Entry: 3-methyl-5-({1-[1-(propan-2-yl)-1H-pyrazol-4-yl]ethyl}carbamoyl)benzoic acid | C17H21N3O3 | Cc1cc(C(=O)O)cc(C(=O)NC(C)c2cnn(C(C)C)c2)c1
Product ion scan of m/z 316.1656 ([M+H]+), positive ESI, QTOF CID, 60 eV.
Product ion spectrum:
- +++ (>30%): 95.0610 [C5H7N2+]
- ++ (5-30%): 68.0505; 69.0460 [C3H5N2+]; 77.0396 [C6H5+]; 79.0550 [C6H7+]; 89.0395 [C7H5+]; 91.0547 [C7H7+]; 106.0658 [C7H8N+]; 134.0606 [C8H8NO+]; 135.0448 [C8H7O2+]; 163.0398 [C9H7O3+]
- + (<5%): 93.0704 [C7H9+]; 107.0497 [C7H7O+]; 117.0341 [C8H5O+]; 162.0562 [C9H8NO2+]
